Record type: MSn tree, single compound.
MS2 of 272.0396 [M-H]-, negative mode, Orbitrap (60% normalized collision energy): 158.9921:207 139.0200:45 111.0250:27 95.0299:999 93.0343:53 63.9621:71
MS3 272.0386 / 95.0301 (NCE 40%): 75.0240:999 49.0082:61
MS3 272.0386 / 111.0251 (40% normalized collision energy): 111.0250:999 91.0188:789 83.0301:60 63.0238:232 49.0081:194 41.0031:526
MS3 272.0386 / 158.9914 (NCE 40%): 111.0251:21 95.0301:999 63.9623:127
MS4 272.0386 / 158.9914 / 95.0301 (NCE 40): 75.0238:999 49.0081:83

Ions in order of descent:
C11H11FNO4S-, minus C5H7NO4S gives C6H4F-
MolecularFormula: C11H12FNO4S. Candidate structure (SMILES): O=C(O)C1CCCN1S(=O)(=O)c1ccc(F)cc1.
